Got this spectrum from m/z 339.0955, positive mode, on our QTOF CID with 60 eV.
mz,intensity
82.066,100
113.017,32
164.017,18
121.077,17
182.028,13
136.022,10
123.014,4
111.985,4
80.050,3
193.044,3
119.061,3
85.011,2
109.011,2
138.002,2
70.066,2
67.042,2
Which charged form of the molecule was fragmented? [M+H]+. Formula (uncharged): C14H18N4O2S2. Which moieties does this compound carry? ester; tertiary amine; pyrrolidine; thiazole. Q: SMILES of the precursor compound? CCOC(=O)c1csc(C2CCCN2Cc2nnc(C)s2)n1.
